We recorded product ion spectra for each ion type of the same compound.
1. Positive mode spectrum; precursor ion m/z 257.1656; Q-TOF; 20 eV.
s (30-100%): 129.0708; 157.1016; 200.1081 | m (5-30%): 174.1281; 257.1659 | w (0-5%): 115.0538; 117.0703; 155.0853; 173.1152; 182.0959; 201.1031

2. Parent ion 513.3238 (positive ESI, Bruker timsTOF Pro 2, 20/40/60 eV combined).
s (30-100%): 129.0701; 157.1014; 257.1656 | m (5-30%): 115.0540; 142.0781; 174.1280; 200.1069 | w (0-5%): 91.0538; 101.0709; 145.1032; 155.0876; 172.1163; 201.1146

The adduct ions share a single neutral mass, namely 256.1583 from 257.1656 as [M+H]+, 256.1583 from 513.3238 as [2M+H]+.
Formula: C16H20N2O
Fragments: from the [M+H]+ precursor, 200.1081 C13H14NO+, 174.1281 C12H16N+, 157.1016 C12H13+, 129.0708 C10H9+, 115.0538 C9H7+
Smiles: O=C(NCC1CC12CCc1ccccc12)NC1CC1
